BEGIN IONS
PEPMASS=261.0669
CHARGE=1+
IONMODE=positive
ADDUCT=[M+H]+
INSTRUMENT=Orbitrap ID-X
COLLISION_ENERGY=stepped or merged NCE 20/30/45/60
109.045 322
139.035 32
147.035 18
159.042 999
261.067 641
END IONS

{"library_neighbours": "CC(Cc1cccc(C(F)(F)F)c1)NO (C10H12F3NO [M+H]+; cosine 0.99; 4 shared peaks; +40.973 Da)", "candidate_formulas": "C13H9FN2O3 (-0.4 ppm), C11H11F3N2S (+0.5 ppm), C15H13ClO2 (-3.0 ppm), C10H10F2N2O4 (-4.8 ppm); 20 CHNOPSFCl formulas within 5 ppm", "formula": "C11H11F3N2S", "fragments": "159.042 C8H6F3+; 139.035 C8H5F2+; 109.045 C7H6F+", "smiles": "FC(F)(F)c1ccc(CSC2=NCCN2)cc1"}
